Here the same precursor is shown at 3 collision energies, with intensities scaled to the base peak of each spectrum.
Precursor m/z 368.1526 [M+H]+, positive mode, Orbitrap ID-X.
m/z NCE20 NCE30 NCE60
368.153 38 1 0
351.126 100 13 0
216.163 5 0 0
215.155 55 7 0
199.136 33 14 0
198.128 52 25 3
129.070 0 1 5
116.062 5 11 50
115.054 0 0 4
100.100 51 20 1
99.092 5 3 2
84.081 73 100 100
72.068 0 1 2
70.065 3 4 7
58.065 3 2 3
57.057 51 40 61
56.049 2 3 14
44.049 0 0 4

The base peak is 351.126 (C21H20ClN2O+) when the collision energy is low and 84.081 (C5H10N+) when it is high.
Fragmentation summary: 351.126 C21H20ClN2O+; 215.155 C14H19N2+; 199.136 C14H17N+; 198.128 C14H16N+; 116.062 C9H8+; 100.100 C5H12N2+; 84.081 C5H10N+; 57.057 C3H7N+. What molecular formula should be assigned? C21H22ClN3O. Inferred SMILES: N#Cc1ccc(OC2c3ccccc3CC2N2CCCC(N)C2)c(Cl)c1.
